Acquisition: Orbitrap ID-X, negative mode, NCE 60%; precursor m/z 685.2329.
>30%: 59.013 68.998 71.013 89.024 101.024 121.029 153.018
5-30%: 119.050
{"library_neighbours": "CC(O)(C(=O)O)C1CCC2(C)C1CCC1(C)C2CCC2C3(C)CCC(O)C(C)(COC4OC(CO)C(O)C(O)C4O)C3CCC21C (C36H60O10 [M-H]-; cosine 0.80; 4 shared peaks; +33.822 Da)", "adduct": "[M-H]-", "formula": "C31H42O17", "class": "Lipids and lipid-like molecules / Saccharolipids", "np_class": "Terpenoids; Monoterpenoids; Secoiridoid monoterpenoids", "name": "Nuezhenide", "smiles": "CC=C1C(OC2OC(CO)C(O)C(O)C2O)OC=C(C(=O)OC)C1CC(=O)OCC1OC(OCCc2ccc(O)cc2)C(O)C(O)C1O", "reported_from": "Ligustrum lucidum, Ligustrum japonicum, among others"}
